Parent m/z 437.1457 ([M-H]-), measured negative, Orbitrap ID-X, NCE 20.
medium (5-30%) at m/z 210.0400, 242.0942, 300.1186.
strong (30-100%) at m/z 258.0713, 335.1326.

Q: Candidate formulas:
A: C23H23FN4O2S (+0.9 ppm), C22H22N4O6 (-2.2 ppm), C13H29F2N4O6PS (+3.7 ppm), C20H29F3O3S2 (+4.5 ppm), C12H25F3N6O6S (+4.9 ppm); 125 CHNOPSFCl formulas within 5 ppm
Q: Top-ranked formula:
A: C23H23FN4O2S
Q: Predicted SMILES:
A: CCC(SC1=Nc2ccccc2C2=NC(C(C)C)C(=O)N12)C(=O)Nc1ccc(F)cc1
